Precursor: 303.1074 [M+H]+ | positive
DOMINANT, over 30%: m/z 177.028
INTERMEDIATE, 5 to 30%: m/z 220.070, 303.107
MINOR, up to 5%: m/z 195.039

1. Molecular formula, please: C12H13F3N4O2
2. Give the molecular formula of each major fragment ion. 220.070 C8H9F3N3O+; 177.028 C6H4F3N2O+
3. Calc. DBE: 7
4. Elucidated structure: n1c(C(=O)N(C)Cc2cc(C)on2)ccn1CC(F)(F)F
5. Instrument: Bruker timsTOF Pro 2
6. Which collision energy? 20 eV
7. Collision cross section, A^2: 162.5
